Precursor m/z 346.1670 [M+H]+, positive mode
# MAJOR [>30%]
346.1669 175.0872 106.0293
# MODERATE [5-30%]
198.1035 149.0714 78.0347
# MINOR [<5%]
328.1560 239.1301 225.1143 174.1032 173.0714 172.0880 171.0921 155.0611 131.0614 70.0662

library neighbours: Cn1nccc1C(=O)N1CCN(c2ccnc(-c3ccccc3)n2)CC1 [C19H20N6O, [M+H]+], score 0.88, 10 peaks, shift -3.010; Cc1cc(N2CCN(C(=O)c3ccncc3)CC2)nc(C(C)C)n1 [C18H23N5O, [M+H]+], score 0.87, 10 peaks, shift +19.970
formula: C20H19N5O
smiles: O=C(c1ccncc1)N1CCN(c2ccnc(-c3ccccc3)n2)CC1
instrument: Bruker timsTOF Pro 2
collision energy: 40 eV
ccs: 189.4
